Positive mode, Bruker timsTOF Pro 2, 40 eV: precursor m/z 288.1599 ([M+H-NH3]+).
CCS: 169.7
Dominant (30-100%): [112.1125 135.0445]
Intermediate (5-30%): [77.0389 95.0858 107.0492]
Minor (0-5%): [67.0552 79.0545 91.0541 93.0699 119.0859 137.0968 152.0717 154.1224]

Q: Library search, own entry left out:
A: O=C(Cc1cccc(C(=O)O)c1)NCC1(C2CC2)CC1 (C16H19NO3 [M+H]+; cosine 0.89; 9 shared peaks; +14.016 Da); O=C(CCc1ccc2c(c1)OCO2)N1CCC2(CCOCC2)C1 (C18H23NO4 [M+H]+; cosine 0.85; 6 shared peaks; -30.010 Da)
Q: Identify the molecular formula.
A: C17H24N2O3
Q: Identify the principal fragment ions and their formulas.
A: 152.0717 C8H10NO2+; 135.0445 C8H7O2+; 112.1125 C7H14N+; 107.0492 C7H7O+; 95.0858 C7H11+; 79.0545 C6H7+; 77.0389 C6H5+
Q: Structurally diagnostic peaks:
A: 77.0389 = phenyl
Q: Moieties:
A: amide; phenol; benzene ring
Q: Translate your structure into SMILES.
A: Cc1ccc(O)c(C(=O)NC(CC(N)=O)C2CCCCC2)c1
